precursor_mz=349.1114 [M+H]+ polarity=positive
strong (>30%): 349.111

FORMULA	C19H16N4OS
PRECURSOR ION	C19H17N4OS+
INSTRUMENT	Orbitrap ID-X
COLLISION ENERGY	NCE 20
